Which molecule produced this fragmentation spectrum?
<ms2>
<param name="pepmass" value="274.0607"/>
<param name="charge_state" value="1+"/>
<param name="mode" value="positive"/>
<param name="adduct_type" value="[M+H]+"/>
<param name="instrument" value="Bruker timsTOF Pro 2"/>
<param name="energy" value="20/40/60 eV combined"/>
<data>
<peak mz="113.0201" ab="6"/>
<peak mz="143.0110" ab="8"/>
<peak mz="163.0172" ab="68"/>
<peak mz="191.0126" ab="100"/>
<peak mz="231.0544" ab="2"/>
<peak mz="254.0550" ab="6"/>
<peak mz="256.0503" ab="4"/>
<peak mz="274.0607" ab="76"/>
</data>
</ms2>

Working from [M+H]+: M = 274.0607 - 1.0073 = 273.0534 Da.
Candidates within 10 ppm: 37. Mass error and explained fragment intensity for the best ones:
C6H13F2N5OS2 +1.7 ppm, 97%
C7H13ClFN3O5 +2.4 ppm, 100%
C11H7F4N3O +3.3 ppm, 100%
Rather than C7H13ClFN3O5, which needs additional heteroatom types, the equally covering C11H7F4N3O is selected (+3.3 ppm, RDBE 8).
Subformula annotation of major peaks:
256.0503 C11H6F4N3+, loss of water (H2O)
254.0550 C11H7F3N3O+, loss of hydrogen fluoride (FH)
191.0126 C8H3F4O+, loss of C3H5N3
163.0172 C7H3F4+, loss of C4H5N3O
Fragments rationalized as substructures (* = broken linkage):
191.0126 *C(=O)c1cccc(C(F)(F)F)c1F
163.0172 *c1cccc(C(F)(F)F)c1F
Everything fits C(=O)(Nc1cn[nH]c1)c1cccc(C(F)(F)F)c1F, a C11H7F4N3O molecule.
